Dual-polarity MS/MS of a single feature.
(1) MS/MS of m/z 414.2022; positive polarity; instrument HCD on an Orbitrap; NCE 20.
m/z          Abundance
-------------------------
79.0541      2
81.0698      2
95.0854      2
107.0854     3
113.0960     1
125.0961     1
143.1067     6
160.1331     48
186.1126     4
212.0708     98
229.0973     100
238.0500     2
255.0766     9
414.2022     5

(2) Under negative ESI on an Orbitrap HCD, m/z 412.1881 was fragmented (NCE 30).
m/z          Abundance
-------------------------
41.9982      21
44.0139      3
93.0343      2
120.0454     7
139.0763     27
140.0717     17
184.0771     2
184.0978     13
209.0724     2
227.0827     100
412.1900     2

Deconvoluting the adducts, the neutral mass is 413.1949 from 414.2022 as [M+H]+, 413.1954 from 412.1881 as [M-H]-.
Question: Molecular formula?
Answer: C22H27N3O5
Question: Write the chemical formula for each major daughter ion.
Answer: from the [M+H]+ precursor, 255.0766 C14H11N2O3+, 229.0973 C13H13N2O2+, 212.0708 C13H10NO2+, 160.1331 C8H18NO2+, 143.1067 C8H15O2+
Question: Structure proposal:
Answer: NC(=O)c1ccccc1Oc1ccc(NC(=O)NC(CCO)C2CCOCC2)cc1
